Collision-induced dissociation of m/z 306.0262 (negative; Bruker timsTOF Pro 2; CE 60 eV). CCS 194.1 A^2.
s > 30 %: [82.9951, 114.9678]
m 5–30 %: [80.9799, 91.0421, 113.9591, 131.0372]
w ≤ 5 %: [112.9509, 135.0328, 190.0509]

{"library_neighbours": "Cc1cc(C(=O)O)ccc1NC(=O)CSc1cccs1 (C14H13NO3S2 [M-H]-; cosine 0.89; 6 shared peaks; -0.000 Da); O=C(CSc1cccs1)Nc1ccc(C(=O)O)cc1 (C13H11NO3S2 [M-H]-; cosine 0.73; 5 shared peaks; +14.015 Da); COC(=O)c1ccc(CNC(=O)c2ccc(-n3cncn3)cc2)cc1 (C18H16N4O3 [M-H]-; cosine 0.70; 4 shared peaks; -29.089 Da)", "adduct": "[M-H]-", "formula": "C14H13NO3S2", "fragments": "131.0372 C8H5NO-; 114.9678 C4H3S2-; 82.9951 C4H3S-", "smiles": "COC(=O)c1ccc(NC(=O)CSc2cccs2)cc1"}
